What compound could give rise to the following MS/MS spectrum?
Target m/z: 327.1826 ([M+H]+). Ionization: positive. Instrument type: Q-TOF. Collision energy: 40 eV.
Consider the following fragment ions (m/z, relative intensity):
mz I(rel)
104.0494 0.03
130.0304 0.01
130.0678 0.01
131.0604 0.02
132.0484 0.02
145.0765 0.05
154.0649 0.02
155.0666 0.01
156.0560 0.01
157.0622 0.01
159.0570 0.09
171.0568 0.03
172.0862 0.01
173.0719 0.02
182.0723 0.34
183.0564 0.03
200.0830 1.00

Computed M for [M+H]+: 327.1826 - 1.0073 = 326.1753
At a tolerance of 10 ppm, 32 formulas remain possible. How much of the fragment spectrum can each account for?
C16H27N2O3P -1.9 ppm, 85%
C9H24FN8O2P +2.9 ppm, 92%
C18H22N4O2 +3.2 ppm, 97%
C10H26N6O4S +5.2 ppm, 85%
We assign C18H22N4O2, which fits the MS/MS peaks best (+3.2 ppm; RDBE = 10).
Explained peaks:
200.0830 C11H10N3O+, loss of C7H13NO
182.0723 C11H8N3+, loss of C7H15NO2
145.0765 C9H9N2+, loss of C9H14N2O2
Assigned: N-(1-methyl-3-phenyl-1H-pyrazol-4-yl)-5-oxa-8-azaspiro[3.5]nonane-8-carboxamide / C18H22N4O2 / Cn1cc(NC(=O)N2CCOC3(CCC3)C2)c(-c2ccccc2)n1
